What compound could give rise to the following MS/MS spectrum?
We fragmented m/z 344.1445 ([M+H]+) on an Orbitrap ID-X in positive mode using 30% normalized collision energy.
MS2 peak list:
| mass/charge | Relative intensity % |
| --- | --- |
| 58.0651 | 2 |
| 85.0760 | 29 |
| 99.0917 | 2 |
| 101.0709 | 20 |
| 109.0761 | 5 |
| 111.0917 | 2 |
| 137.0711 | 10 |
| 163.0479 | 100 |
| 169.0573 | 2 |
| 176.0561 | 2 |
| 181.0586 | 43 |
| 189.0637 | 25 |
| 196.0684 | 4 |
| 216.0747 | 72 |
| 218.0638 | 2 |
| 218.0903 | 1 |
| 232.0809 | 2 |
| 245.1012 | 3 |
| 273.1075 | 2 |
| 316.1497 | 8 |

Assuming [M+H]+, what neutral mass results? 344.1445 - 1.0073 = 343.1372 Da.
Formula: C13H16F3N7O, +1.1 ppm, RDBE 8 (one of 28 candidates at 5 ppm).
Product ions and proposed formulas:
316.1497 C12H17F3N7+, loss of carbon monoxide (CO)
163.0479 C6H6F3N2+, loss of C7H11N5O
101.0709 C4H9N2O+, loss of C9H8F3N5
85.0760 C4H9N2+, loss of C9H8F3N5O
Identified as Cn1nc(Cn2cc(CN3CCNC(=O)C3)nn2)cc1C(F)(F)F (molecular formula C13H16F3N7O).
